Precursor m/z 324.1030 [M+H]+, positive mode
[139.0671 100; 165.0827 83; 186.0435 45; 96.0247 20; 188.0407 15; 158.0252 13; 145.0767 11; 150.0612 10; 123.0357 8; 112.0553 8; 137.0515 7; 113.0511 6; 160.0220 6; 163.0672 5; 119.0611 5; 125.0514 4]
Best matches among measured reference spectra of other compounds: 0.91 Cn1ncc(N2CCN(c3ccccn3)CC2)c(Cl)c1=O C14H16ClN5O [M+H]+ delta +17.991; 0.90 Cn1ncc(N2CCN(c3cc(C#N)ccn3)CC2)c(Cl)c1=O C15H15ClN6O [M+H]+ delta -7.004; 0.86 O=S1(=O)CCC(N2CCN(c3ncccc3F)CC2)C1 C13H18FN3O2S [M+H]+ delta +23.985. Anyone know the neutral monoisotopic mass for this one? 323.0949. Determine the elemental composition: C14H15ClFN5O. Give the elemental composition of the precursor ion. C14H16ClFN5O+. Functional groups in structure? pyridine; piperazine; aryl fluoride; aryl chloride. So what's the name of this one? 4-chloro-5-[4-(3-fluoropyridin-2-yl)piperazin-1-yl]-2-methyl-2,3-dihydropyridazin-3-one. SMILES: N1(c2ncccc2F)CCN(c2cnn(C)c(=O)c2Cl)CC1. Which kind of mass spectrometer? Bruker timsTOF Pro 2. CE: 40 eV. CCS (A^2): 169.2.
